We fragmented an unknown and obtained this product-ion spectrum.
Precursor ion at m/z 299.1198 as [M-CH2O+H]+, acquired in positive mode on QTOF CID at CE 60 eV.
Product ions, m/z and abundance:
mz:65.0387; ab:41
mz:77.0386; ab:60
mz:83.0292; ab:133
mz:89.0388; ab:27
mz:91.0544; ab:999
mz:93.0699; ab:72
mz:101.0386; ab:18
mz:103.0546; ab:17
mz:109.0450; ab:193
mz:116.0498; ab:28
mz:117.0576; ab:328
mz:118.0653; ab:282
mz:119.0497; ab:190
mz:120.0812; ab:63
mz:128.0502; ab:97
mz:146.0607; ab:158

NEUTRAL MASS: 328.1223
PRECURSOR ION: C17H16FN2O2+
FRAGMENTS: 118.0653 C8H8N+, 117.0576 C8H7N+, 109.0450 C7H6F+, 91.0544 C7H7+, 83.0292 C5H4F+
DIAGNOSTIC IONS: 109.0450 = fluorobenzyl; 91.0544 = benzyl/tropylium; 77.0386 = phenyl
FORMULA: C18H17FN2O3
RDBE: 11
GROUPS: urea, benzene ring, aryl fluoride
SMILES: O=C(NCc1cc(F)cc2c1OCOC2)N1Cc2ccccc2C1
